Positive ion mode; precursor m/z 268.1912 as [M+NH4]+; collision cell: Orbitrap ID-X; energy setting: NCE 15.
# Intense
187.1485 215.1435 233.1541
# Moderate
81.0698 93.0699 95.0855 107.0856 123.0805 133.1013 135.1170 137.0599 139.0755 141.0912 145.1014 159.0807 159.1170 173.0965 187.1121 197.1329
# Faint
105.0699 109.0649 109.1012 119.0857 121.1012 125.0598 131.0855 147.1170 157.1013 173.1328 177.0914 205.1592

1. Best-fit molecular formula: C15H22O3
2. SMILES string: C=CC(C)(O)CCC=C(C)C1CC=C(C)C(=O)O1
